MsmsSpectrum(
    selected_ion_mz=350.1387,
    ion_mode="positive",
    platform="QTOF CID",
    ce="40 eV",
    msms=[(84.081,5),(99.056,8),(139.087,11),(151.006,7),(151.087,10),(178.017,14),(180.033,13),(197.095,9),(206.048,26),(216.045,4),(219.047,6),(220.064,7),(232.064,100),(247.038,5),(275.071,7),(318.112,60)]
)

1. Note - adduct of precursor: [M+H]+
2. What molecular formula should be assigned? C16H20ClN5O2
3. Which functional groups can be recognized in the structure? methoxy; aniline nitrogen; nitrile; urea; pyridine; piperidine; aryl chloride
4. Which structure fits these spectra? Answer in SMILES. C1CN(c2ncc(Cl)c(C)c2C#N)CC2NC(=O)N(CCOC)C12
